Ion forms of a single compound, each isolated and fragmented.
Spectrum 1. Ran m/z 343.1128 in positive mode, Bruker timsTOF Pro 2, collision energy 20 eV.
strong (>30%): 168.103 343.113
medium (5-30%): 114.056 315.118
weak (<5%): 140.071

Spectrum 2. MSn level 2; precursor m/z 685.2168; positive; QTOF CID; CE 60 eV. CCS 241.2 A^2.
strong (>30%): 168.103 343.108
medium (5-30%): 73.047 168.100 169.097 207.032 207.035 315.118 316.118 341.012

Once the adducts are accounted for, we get 342.1055 from 343.1128 as [M+H]+; 342.1048 from 685.2168 as [2M+H]+.
- So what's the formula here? C15H19FN2O4S
- For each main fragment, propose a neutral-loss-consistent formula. from the [M+H]+ precursor, 315.118 C14H20FN2O3S+; 114.056 C5H8NO2+
- Elucidated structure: O=C1OCCC1N1CCCC(NS(=O)(=O)c2cccc(F)c2)C1
